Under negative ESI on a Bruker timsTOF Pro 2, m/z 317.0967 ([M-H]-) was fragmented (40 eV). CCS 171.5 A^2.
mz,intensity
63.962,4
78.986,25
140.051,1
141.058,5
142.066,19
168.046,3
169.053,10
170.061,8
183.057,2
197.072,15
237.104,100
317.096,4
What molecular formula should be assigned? C16H18N2O3S
Proposed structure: CS(=O)(=O)C1CCN(C(=O)c2c[nH]cc2-c2ccccc2)C1
Record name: 3-(3-methanesulfonylpyrrolidine-1-carbonyl)-4-phenyl-1H-pyrrole
